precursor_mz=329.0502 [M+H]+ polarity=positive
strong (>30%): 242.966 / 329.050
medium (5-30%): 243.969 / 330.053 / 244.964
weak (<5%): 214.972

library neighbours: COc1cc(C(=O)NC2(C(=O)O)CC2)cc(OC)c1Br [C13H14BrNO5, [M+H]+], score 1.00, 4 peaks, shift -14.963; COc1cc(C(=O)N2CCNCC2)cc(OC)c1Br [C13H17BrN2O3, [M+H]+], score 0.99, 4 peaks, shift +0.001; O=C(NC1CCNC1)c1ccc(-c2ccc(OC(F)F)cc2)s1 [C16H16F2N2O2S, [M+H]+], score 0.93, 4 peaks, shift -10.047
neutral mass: 328.0423
formula: C13H17BrN2O3
precursor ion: C13H18BrN2O3+
rdbe: 6
smiles: COc1cc(C(=O)N2CCC(N)C2)cc(OC)c1Br
name: (3R)-1-(4-bromo-3,5-dimethoxybenzoyl)pyrrolidin-3-amine
instrument: Bruker timsTOF Pro 2
collision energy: 20 eV
ccs: 169.3
